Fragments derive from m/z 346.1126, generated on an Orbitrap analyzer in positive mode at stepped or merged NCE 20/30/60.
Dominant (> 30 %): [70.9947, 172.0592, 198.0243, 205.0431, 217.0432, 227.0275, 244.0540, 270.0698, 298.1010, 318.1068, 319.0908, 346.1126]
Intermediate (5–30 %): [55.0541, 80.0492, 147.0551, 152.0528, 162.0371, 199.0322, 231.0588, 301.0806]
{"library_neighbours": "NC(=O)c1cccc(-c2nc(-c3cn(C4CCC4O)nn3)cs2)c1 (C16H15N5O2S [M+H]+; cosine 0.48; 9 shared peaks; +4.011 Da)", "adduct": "[M+H]+", "neutral_mass": "345.1060", "candidate_formulas": "C16H16FN5OS (-1.8 ppm), C10H24ClN5O2S2 (-1.9 ppm), C18H17ClFN3O (+2.6 ppm), C9H18F6N3O2P (+3.6 ppm), C12H19ClF3N3O3 (-4.0 ppm); 34 CHNOPSFCl formulas within 5 ppm", "formula": "C16H16FN5OS", "fragments": "205.0431 C10H9N2OS+; 162.0371 C9H8NS+; 55.0541 C4H7+", "smiles": "NC(=O)c1cccc(-c2nc(-c3cn(CCCCF)nn3)cs2)c1", "name": "3-{4-[1-(4-fluorobutyl)-1H-1,2,3-triazol-4-yl]-1,3-thiazol-2-yl}benzamide"}
